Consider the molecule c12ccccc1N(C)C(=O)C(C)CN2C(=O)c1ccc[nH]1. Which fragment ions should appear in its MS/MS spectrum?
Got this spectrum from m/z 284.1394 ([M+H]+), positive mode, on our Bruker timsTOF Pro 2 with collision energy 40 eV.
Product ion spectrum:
- [66.0338 0.05]
- [94.0289 1.00]
- [106.0662 0.02]
- [119.0612 0.06]
- [120.0687 0.19]
- [132.0680 0.03]
- [133.0759 0.08]
- [134.0839 0.04]
- [135.0919 0.60]
- [161.0722 0.10]
- [173.1073 0.23]
- [191.1182 0.05]
Collision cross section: 161.7
